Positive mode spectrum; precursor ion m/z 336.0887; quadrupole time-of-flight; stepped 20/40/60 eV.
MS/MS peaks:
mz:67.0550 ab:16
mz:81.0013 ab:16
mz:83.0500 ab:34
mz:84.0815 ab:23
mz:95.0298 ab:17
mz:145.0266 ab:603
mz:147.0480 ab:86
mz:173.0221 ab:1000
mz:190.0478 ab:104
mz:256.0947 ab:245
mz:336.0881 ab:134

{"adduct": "[M+H]+", "formula": "C14H16F3NO3S", "smiles": "C(=O)(NCC1(CS(C)(=O)=O)CC1)c1ccc(C(F)(F)F)cc1"}
